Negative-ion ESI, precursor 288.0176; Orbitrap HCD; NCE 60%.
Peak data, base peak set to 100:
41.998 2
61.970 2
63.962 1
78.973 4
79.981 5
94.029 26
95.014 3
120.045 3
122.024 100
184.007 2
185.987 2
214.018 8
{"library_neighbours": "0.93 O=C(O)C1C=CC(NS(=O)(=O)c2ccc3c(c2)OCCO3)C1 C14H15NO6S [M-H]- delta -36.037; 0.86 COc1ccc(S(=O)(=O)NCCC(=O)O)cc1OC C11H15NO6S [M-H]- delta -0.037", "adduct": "[M-H]-", "candidate_formulas": "C11H4FN5O4 (+0.5 ppm), C8H9Cl2N7O (+1.1 ppm), C10H11NO7S (-2.6 ppm), C8H5F2N5O5 (-3.5 ppm), C6H14Cl2N5O2P (-4.6 ppm); 22 CHNOPSFCl formulas within 5 ppm", "formula": "C10H11NO7S", "precursor_ion": "C10H10NO7S-", "fragments": "214.018 C8H8NO4S-, 79.981 H2NO2S-, 78.973 HNO2S-", "groups": "carboxylic acid; sulfonamide; benzene ring", "smiles": "O=C(O)CONS(=O)(=O)c1ccc2c(c1)OCCO2"}
